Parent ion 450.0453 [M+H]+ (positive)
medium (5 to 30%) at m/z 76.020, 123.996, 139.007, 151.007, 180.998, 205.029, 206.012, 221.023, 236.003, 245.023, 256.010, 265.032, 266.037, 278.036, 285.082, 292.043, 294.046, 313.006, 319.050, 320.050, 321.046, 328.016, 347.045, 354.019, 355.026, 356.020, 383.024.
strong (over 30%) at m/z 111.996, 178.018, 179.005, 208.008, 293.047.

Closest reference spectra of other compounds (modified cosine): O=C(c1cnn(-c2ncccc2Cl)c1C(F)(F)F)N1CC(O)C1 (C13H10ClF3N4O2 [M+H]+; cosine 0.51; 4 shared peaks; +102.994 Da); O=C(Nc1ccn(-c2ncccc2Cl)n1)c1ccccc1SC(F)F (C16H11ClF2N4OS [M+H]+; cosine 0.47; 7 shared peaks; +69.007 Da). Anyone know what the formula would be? C18H11Cl2F2N7O. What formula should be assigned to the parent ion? C18H12Cl2F2N7O+. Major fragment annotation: 347.045 C17H8ClN6O+, 221.023 C9H6ClN4O+. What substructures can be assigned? amide; benzene ring; pyridine; pyrazole; aryl chloride. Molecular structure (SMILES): O=C(Nc1ccc(-n2cncn2)c(Cl)c1)c1cnn(-c2ncccc2Cl)c1C(F)F. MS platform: Bruker timsTOF Pro 2. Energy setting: 60 eV. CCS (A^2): 210.9.
